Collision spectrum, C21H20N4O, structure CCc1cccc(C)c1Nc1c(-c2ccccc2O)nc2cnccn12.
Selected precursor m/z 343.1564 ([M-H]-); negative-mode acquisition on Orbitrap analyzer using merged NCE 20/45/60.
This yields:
343.1560 100 C21H19N4O-
248.1070 3
224.0693 13 C12H8N4O-
209.0584 28 C12H7N3O-
208.0506 3 C12H6N3O-
198.0663 40
181.0637 2 C11H7N3-
118.0291 17
94.0404 8
